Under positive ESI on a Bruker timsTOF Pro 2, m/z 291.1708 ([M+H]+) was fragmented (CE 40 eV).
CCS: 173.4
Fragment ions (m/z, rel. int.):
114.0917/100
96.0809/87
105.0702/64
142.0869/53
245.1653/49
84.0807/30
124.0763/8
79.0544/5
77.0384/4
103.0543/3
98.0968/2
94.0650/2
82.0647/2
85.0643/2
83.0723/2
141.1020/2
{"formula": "C16H22N2O3", "smiles": "Cc1ccccc1CNC(=O)CN1CCCC1(C)C(=O)O", "name": "2-methyl-1-({[(2-methylphenyl)methyl]carbamoyl}methyl)pyrrolidine-2-carboxylic acid"}
